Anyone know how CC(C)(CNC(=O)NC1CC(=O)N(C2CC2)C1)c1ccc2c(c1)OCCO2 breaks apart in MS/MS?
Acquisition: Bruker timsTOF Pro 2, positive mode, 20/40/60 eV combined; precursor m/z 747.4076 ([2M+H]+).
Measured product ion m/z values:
strong (>30%): 374.208 [C20H28N3O4+]
medium (5-30%): 251.140 [C13H19N2O3+] 191.107 [C12H15O2+] 141.103 [C7H13N2O+] 124.077 [C7H10NO+]
weak (<5%): 234.113 [C13H16NO3+] 96.081 [C6H10N+]
Collision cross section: 266.9
